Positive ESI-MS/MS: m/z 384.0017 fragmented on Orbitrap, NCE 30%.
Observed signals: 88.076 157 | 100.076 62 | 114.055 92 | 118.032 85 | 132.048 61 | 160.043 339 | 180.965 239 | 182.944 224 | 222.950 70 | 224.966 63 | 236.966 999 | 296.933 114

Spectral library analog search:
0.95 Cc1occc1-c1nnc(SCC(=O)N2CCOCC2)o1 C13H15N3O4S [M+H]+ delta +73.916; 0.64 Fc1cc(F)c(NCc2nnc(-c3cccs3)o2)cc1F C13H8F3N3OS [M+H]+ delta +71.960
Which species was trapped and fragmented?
[M+H]+
Mass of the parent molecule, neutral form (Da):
382.9939
Formula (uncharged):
C14H14BrN3O3S
What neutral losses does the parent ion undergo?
C4H9NO (morpholine) to 296.933
Anything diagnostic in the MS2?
100.076 = methylene-morpholinium
In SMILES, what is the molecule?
O=C(CSc1nnc(-c2cccc(Br)c2)o1)N1CCOCC1
Best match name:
4-({[5-(3-bromophenyl)-1,3,4-oxadiazol-2-yl]sulfanyl}acetyl)morpholine
